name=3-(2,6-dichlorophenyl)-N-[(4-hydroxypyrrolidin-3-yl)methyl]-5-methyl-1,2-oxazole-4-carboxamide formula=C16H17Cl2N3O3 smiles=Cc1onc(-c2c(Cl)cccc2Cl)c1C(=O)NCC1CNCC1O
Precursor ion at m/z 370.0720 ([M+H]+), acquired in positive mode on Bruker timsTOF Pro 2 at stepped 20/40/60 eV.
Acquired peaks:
peaks = {370.072: 94, 352.062: 13, 253.978: 6, 211.967: 100, 183.972: 32, 156.961: 11, 147.996: 2, 82.066: 13}
Ion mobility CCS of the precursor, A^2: 183.2
